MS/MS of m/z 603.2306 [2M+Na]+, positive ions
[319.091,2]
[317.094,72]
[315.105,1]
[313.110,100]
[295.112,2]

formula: C14H18N4OS
fragments: 313.110 C14H18N4NaOS+
instrument: Bruker timsTOF Pro 2
collision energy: 20 eV
ccs: 237.1
